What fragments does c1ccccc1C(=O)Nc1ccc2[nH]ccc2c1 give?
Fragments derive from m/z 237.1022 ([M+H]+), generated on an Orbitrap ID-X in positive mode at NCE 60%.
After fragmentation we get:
53.039 (4), 77.038 (11), 95.049 (68), 104.049 (2), 105.033 (100), 131.060 (7), 134.060 (3)
